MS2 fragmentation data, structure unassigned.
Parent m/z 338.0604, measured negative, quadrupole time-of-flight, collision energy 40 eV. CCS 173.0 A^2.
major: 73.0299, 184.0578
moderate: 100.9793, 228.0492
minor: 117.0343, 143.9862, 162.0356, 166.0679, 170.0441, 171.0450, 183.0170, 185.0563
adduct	[M-H]-
formula	C16H15ClFNO4
smiles	COC(=O)CC(C)(NC(=O)c1ccoc1Cl)c1ccc(F)cc1
